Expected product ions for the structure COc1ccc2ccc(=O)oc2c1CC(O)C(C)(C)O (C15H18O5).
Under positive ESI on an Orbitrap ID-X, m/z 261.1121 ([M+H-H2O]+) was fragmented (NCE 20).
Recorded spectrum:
**short (<5%)** 177.0547; 187.0390; 201.0547
**medium (5-30%)** 243.1020; 261.1126
**tall (>30%)** 189.0548
